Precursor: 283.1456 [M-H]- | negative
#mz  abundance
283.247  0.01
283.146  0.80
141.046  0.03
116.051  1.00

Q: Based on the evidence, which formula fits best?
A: C17H20N2O2
Q: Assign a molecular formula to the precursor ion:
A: C17H19N2O2-
Q: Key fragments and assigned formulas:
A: 141.046 C9H5N2-, 116.051 C8H6N-
Q: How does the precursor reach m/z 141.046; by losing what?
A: C8H14O2
Q: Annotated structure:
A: C1CC2CC1C(CO)C2NC(=O)c1c[nH]c2ccccc12
Q: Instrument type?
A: Bruker timsTOF Pro 2
Q: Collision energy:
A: 20/40/60 eV combined
Q: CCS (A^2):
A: 172.0
